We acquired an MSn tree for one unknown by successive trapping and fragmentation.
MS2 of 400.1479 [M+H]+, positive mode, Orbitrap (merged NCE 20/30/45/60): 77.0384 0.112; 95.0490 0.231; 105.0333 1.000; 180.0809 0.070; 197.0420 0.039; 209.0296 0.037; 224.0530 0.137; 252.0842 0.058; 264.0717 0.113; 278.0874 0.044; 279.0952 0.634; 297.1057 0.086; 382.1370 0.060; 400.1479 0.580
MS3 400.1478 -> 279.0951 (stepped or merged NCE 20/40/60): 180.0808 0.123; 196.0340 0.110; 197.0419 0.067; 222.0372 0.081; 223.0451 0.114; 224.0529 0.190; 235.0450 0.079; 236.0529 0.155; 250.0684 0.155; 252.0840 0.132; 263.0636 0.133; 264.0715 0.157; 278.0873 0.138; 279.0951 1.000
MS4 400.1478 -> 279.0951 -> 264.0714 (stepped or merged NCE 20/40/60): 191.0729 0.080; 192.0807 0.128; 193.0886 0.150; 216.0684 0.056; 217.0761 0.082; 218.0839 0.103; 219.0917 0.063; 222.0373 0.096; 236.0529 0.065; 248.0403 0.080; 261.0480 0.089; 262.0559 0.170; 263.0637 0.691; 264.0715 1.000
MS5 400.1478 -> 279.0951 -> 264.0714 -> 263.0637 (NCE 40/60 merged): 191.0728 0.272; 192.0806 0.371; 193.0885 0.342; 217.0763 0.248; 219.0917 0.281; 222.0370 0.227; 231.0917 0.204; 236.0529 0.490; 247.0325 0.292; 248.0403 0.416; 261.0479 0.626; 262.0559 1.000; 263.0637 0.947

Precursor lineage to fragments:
C24H22N3OS+ -(C7H7NO)-> C17H15N2S+ -(CH3)-> C16H12N2S+ -(H)-> C16H11N2S+
Predicted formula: C24H21N3OS
Please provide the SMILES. CCc1nc(-c2cccc(C)c2)c(-c2ccnc(NC(=O)c3ccccc3)c2)s1
